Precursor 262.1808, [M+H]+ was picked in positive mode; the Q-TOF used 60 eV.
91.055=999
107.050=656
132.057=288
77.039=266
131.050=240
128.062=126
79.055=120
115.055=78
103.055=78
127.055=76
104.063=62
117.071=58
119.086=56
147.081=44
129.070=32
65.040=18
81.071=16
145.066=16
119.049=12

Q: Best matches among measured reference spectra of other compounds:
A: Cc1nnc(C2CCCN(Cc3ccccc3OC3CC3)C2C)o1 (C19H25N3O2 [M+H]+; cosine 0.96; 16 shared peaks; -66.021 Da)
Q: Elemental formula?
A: C16H23NO2
Q: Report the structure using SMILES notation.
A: OC1CCC(NC2CCCOc3ccccc32)CC1
